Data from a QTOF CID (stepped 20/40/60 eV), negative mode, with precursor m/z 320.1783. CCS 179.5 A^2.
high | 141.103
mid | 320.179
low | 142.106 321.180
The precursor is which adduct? [M-H]-. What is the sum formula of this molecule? C17H24FN3O2. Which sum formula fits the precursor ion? C17H23FN3O2-. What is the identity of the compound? 3-(carbamoylmethyl)-N-[1-(3-fluoro-4-methylphenyl)ethyl]piperidine-1-carboxamide. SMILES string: Cc1ccc(C(C)NC(=O)N2CCCC(CC(N)=O)C2)cc1F.
